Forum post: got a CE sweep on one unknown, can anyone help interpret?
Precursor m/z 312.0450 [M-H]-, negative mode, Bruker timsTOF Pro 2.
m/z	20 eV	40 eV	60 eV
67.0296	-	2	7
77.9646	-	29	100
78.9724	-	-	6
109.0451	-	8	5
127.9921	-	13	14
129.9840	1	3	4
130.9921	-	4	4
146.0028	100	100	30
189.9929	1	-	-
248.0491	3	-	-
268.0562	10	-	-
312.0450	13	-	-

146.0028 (C3H4N3O2S-) is most intense at low collision energy but is overtaken by 77.9646 (NO2S-) at high collision energy.
Write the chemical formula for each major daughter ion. 146.0028 C3H4N3O2S-; 127.9921 C3H2N3OS-; 77.9646 NO2S-. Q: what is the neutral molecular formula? C12H12FN3O4S. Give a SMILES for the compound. O=C(O)c1cn[nH]c1S(=O)(=O)NCCc1ccccc1F.
